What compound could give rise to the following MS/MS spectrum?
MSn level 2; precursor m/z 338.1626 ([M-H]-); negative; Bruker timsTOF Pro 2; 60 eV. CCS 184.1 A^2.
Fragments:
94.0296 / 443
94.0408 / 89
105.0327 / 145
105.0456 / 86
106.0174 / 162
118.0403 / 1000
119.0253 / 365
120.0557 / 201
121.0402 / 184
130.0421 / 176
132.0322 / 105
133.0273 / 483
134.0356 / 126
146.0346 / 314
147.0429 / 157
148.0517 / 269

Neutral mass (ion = [M-H]-): 338.1626 + 1.0073 = 339.1699 Da.
Accurate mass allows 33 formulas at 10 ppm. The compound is C18H21N5O2 (+1.0 ppm, 11 rings plus double bonds).
Which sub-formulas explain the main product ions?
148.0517 C7H6N3O-, loss of C11H14N2O
146.0346 C7H4N3O-, loss of C11H16N2O
134.0356 C6H4N3O-, loss of C12H16N2O
130.0421 C7H4N3-, loss of C11H16N2O2
120.0557 C6H6N3-, loss of C12H14N2O2
119.0253 C6H3N2O-, loss of C12H17N3O
118.0403 C6H4N3-, loss of C12H16N2O2
105.0456 C6H5N2-, loss of C12H15N3O2
Annotated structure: N-[(4-tert-butylpyridin-3-yl)methyl]-1-methyl-5-oxo-1H,4H,5H-imidazo[4,5-b]pyridine-7-carboxamide (C18H21N5O2), Cn1cnc2[nH]c(=O)cc(C(=O)NCc3cnccc3C(C)(C)C)c21
